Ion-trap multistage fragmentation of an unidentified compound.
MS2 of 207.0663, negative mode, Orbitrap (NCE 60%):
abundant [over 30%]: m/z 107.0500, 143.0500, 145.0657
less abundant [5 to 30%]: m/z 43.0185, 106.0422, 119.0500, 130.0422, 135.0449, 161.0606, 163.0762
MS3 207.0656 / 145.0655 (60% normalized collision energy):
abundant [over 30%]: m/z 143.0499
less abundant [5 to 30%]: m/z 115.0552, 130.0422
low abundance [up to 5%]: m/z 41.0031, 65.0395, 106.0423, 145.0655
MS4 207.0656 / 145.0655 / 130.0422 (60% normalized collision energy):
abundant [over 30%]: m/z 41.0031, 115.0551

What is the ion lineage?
C11H11O4-, minus CH2O3 gives C10H9O-, minus CH3 gives C9H6O-
1. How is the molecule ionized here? [M-H]-
2. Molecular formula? C11H12O4
3. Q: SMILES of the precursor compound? O=C(O)c1ccc2c(c1O)CCCC2O
